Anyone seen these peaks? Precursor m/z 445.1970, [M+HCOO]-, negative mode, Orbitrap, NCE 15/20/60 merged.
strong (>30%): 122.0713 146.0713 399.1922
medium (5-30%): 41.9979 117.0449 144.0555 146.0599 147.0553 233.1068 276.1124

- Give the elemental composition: C23H24N6O
- What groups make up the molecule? amide, benzene ring, imidazole, pyrimidine
- Predicted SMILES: Cc1cc(C)nc(NC(Cc2ccccc2)C(=O)NCc2nc3ccccc3[nH]2)n1
